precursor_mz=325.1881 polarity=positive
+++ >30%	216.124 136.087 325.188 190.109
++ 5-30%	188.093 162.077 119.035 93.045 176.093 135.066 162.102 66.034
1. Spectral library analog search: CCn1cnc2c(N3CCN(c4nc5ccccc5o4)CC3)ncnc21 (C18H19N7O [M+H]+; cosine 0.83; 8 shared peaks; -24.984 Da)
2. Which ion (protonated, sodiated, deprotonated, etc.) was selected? [M+H]+
3. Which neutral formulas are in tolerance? C12H25FN4O5 (-0.2 ppm), C16H20N8 (-0.8 ppm), C13H26F2N4OS (+4.0 ppm), C13H21FN8O (-4.4 ppm); 12 CHNOPSFCl formulas within 5 ppm
4. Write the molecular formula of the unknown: C16H20N8
5. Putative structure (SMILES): CCn1cnc2c(N3CCN(c4ccnc(C)n4)CC3)ncnc21
6. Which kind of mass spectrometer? Orbitrap ID-X, MSn scans merged into one pseudo-MS2
7. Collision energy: NCE 20/40/45/60 merged
